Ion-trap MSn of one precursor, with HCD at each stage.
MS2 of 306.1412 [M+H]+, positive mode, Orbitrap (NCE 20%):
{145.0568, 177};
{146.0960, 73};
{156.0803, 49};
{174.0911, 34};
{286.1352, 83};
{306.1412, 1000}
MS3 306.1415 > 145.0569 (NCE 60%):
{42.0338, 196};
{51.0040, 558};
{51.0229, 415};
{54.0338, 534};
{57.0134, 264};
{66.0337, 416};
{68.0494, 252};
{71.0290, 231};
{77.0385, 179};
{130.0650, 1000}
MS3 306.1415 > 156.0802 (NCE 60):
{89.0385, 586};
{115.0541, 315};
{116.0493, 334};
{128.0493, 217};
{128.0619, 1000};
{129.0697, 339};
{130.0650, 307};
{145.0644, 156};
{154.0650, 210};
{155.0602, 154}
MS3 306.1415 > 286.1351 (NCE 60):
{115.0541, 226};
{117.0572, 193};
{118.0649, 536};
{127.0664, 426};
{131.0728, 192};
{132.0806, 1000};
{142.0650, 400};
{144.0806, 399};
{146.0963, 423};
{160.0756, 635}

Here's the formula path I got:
C16H18F2N3O+ -(C10H11NO)-> C6H7F2N2+
C16H18F2N3O+ -(C5H8F2N2O)-> C11H10N+
C16H18F2N3O+ -(FH)-> C16H17FN3O+
formula	C16H17F2N3O
smiles	Cc1cc(C(F)F)nn1CC(=O)N1c2ccccc2CC1C
